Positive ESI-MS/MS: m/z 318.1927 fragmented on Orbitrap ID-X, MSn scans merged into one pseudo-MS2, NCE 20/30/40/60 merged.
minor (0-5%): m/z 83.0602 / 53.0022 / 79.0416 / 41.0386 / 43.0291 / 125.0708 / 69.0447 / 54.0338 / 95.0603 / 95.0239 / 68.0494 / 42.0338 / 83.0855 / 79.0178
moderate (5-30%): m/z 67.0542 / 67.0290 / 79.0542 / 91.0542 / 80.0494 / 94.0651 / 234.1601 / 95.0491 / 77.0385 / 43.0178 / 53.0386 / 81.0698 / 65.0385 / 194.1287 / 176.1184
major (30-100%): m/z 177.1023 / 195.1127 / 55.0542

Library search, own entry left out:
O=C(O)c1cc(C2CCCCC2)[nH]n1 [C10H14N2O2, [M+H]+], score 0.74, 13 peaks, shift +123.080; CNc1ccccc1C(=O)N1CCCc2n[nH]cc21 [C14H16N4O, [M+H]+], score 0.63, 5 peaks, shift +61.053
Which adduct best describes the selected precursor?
[M+H]+
Q: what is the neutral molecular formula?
C16H23N5O2
Major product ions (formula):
234.1601 C13H20N3O+, 177.1023 C10H13N2O+, 67.0542 C5H7+, 67.0290 C3H3N2+, 55.0542 C4H7+
Proposed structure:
C1(c2cc(C(=O)NC(C)(C)c3noc(C)n3)n[nH]2)CCCCC1
